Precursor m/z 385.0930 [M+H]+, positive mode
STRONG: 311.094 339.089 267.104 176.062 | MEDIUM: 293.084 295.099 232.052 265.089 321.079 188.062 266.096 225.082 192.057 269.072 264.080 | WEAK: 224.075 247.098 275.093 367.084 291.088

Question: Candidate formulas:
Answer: C9H12F4N10OS (+1.3 ppm), C15H26Cl2N2OS2 (-1.7 ppm), C14H18ClN6O3P (-2.4 ppm), C18H13FN4O5 (-3.3 ppm), C24H11F3N2 (-4.5 ppm); 91 CHNOPSFCl formulas within 5 ppm
Question: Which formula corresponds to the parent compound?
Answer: C18H13FN4O5
Question: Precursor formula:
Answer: C18H14FN4O5+
Question: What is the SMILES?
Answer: O=C(O)c1ccc(Nc2nc(Nc3ccc(O)c(C(=O)O)c3)ncc2F)cc1
Question: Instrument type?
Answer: Orbitrap ID-X
Question: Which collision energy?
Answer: NCE 60%
